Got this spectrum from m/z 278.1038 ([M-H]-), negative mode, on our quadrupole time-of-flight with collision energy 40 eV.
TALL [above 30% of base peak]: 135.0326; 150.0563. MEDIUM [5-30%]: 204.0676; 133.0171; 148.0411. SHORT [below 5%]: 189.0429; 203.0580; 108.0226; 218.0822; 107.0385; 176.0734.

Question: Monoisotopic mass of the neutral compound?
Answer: 279.1107
Question: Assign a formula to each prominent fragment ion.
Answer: 204.0676 C11H10NO3-, 150.0563 C8H8NO2-, 148.0411 C8H6NO2-
Question: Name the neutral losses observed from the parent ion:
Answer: C3H6O2 (C3H6O2 (methyl acetate or propionic acid)) to 204.0676
Question: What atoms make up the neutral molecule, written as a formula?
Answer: C14H17NO5
Question: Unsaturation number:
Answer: 7
Question: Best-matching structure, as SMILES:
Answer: COc1ccc(CNC(=O)C2(C(=O)O)CC2)cc1OC
Question: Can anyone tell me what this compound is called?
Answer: 1-{[(3,4-dimethoxyphenyl)methyl]carbamoyl}cyclopropane-1-carboxylic acid
